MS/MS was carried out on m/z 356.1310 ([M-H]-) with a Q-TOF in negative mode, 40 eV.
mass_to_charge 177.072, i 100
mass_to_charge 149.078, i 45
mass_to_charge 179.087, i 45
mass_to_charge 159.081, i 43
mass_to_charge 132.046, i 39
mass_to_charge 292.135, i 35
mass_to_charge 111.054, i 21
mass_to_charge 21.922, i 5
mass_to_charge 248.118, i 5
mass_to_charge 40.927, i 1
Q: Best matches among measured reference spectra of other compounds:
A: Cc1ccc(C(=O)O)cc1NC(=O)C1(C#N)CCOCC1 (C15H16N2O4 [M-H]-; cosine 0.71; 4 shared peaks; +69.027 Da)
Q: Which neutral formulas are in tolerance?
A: C20H20FNO4 (+1.8 ppm), C18H17F2N5O (-5.2 ppm), C21H21F2NS (+5.6 ppm), C10H19ClF3N9 (-6.0 ppm); 70 CHNOPSFCl formulas within 10 ppm
Q: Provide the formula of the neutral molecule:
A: C20H20FNO4
Q: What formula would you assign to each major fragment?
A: 177.072 C11H10FO-, 159.081 C11H11O-, 149.078 C10H10F-
Q: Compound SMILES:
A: O=C(O)c1cccc(CNC(=O)C2(c3cccc(F)c3)CCOCC2)c1
